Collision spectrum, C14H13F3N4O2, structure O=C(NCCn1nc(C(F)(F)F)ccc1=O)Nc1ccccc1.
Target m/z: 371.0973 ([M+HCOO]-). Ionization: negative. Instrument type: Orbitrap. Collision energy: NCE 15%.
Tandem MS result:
371.0967 49
325.0910 478 C14H12F3N4O2-
232.0331 51
163.0117 726
135.0558 313 C7H7N2O-
44.9977 999
41.9980 111 CNO-
